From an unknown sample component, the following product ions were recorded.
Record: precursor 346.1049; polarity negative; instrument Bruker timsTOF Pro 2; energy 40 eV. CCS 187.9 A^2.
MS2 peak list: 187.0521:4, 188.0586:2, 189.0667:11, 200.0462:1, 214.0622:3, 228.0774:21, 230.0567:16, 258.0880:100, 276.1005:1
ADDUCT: [M-H]-
FORMULA: C16H17N3O6
SMILES: O1CCN(C(=O)c2ccc3c(=O)n(CC)c(=O)[nH]c3c2)CC1C(=O)O
NAME: 4-(3-ethyl-2,4-dioxo-1,2,3,4-tetrahydroquinazoline-7-carbonyl)morpholine-2-carboxylic acid
